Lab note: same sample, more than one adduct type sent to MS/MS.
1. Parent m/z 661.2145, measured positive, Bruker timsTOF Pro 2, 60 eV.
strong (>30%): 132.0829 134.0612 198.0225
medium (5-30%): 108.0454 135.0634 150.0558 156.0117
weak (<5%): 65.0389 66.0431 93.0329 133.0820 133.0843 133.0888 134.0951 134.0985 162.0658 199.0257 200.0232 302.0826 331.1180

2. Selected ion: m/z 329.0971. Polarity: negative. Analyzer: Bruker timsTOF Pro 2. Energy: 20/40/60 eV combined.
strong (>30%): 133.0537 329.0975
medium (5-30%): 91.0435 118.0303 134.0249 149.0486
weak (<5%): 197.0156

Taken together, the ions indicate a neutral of 330.1036 from 661.2145 as [2M+H]+, 330.1044 from 329.0971 as [M-H]-.
{"formula": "C17H18N2O3S", "fragments": "from the [2M+H]+ precursor, 198.0225 C8H8NO3S+, 156.0117 C6H6NO2S+, 134.0612 C8H8NO+", "smiles": "N(C(C)=O)c1ccc(S(=O)(=O)N2CCCc3ccccc32)cc1"}
